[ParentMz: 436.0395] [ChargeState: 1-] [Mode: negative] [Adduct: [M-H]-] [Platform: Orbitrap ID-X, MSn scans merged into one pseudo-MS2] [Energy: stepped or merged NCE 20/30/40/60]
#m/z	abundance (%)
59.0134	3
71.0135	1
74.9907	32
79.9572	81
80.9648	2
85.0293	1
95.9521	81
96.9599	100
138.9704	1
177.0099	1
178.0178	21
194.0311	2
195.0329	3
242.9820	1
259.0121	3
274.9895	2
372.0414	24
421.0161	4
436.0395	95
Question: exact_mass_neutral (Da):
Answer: 437.0484
Question: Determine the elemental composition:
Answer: C12H23NO10S3
Question: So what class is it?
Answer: Organic oxygen compounds > Organooxygen compounds > Carbohydrates and carbohydrate conjugates
Question: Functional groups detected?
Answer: alcohol; thioether
Question: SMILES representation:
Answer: C[S+]([O-])CCCCC(=NOS(=O)(=O)O)SC1OC(CO)C(O)C(O)C1O
Question: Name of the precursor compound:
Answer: Glucoraphanin
Question: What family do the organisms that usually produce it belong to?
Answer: Brassicaceae
